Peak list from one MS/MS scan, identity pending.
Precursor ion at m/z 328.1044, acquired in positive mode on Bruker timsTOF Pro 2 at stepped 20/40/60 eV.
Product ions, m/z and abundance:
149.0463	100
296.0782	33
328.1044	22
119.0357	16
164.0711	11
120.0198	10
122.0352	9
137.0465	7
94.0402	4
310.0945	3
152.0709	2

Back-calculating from [M+H]+, 328.1044 - 1.0073 yields a neutral mass of 327.0971 Da.
Q: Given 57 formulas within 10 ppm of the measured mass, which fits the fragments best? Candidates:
C15H13N5O4 +1.1 ppm, 100%
C12H14FN5O5 -2.4 ppm, 100%
C14H17NO8 +5.2 ppm, 100%
Product-ion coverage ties C15H13N5O4 with C14H17NO8; formula assigned as C15H13N5O4 (+1.1 ppm, RDBE 12).
So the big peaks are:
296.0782 C14H10N5O3+, loss of methanol (CH4O)
164.0711 C9H10NO2+, loss of C6H4N4O2
149.0463 C6H5N4O+, loss of C9H9NO3
120.0198 C5H2N3O+, loss of C10H12N2O3
119.0357 C5H3N4+, loss of C10H11NO4
Fragment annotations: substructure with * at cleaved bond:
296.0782 *C(=O)c1cccc(NC(=O)Cn2[nH]cc3c(=O)ncnc2-3)c1
164.0711 *CC(=O)Nc1cccc(C(*)=O)c1
149.0463 *Cn1[nH]cc2c(=O)ncnc1-2
Record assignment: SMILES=COC(=O)c1cccc(NC(=O)Cn2[nH]cc3c(=O)ncnc2-3)c1; formula=C15H13N5O4
